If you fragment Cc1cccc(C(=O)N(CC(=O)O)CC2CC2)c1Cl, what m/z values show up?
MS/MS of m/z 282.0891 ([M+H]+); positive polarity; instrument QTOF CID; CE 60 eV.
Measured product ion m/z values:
72.985 3
89.039 48
99.000 31
125.016 100
153.011 12
